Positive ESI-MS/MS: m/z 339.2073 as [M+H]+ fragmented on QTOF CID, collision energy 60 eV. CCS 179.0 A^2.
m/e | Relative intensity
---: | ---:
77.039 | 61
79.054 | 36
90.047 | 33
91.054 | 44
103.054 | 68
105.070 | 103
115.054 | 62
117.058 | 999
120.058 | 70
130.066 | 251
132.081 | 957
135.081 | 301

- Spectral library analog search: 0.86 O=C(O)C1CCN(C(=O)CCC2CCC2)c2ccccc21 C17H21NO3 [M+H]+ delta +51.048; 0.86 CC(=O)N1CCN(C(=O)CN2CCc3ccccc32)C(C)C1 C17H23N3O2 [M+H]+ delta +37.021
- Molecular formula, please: C21H26N2O2
- Fragmentation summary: 135.081 C9H11O+; 132.081 C9H10N+; 130.066 C9H8N+; 117.058 C8H7N+; 105.070 C8H9+
- Seeing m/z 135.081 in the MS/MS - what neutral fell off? C12H16N2O
- Any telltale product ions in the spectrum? 91.054 = benzyl/tropylium, 77.039 = phenyl
- Proposed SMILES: CCN(C(=O)Cc1ccc(C)c(OC)c1)C1CCCc2cccnc21
